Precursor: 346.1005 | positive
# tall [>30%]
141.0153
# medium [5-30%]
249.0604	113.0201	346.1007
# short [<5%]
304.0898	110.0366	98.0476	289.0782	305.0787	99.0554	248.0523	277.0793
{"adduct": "[M+H]+", "neutral_mass": "345.0925", "candidate_formulas": "C17H13F2N3O3 (+2.1 ppm), C11H15F4N3O5 (-4.5 ppm), C12H14ClF2N7O (+4.6 ppm); 84 CHNOPSFCl formulas within 10 ppm", "formula": "C17H13F2N3O3", "fragments": "305.0787 C17H11N3O3+; 304.0898 C15H12F2N3O2+; 249.0604 C13H9F2NO2+; 248.0523 C13H8F2NO2+; 141.0153 C7H3F2O+; 113.0201 C6H3F2+; 99.0554 C4H7N2O+; 98.0476 C4H6N2O+", "groups": "amide, benzene ring, aryl fluoride", "smiles": "Cc1noc(COc2ccc(NC(=O)c3cc(F)ccc3F)cc2)n1", "name": "2,5-difluoro-N-{4-[(3-methyl-1,2,4-oxadiazol-5-yl)methoxy]phenyl}benzamide", "instrument": "Bruker timsTOF Pro 2", "collision_energy": "stepped 20/40/60 eV", "ccs": "182.1"}
